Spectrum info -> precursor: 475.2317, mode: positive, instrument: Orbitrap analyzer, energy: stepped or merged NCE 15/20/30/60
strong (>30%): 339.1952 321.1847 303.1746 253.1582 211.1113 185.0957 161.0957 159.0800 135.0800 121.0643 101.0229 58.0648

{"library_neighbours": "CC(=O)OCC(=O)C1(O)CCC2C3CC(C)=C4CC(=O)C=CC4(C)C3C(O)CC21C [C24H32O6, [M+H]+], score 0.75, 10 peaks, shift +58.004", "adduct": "[M+H]+", "formula": "C26H34O8", "precursor_ion": "C26H35O8+", "fragments": "339.1952 C22H27O3+, 321.1847 C22H25O2+, 253.1582 C18H21O+, 185.0957 C13H13O+, 161.0957 C11H13O+, 135.0800 C9H11O+, 121.0643 C8H9O+, 101.0229 C4H5O3+", "class": "Steroids and steroid derivatives / Pregnane steroids", "groups": "carboxylic acid, ester, ketone, alcohol, steroid-type tetracycle", "smiles": "C(=O)(CCC(=O)O)OCC(=O)C1(O)CCC2C3CC(C)C4=CC(=O)C=CC4(C)C3C(O)CC21C", "name": "Methylprednisolone hemisuccinate"}
